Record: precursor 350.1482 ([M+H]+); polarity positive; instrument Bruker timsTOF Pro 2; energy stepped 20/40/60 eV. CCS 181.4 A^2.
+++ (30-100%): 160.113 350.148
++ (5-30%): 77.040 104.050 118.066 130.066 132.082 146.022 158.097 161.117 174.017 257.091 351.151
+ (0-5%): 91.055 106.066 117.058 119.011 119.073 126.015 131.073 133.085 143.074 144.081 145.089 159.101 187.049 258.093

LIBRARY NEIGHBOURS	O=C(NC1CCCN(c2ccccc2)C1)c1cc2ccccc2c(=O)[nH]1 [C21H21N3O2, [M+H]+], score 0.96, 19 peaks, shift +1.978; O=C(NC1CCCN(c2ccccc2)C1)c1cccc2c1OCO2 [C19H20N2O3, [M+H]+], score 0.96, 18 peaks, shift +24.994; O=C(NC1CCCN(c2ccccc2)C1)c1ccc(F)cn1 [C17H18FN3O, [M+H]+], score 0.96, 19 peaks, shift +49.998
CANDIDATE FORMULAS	C18H18F3N3O (+2.1 ppm), C13H19N9OS (-6.9 ppm), C14H25Cl2N5O (-7.7 ppm); 61 CHNOPSFCl formulas within 10 ppm
FORMULA	C18H18F3N3O
SMILES	O=C(NC1CCCN(c2ccccc2)C1)c1ccncc1C(F)(F)F
